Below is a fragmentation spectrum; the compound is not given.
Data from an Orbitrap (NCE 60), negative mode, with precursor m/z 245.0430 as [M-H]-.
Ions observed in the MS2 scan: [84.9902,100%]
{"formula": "C11H9F3O3", "smiles": "O=C(O)C1CC1c1ccc(OC(F)(F)F)cc1"}
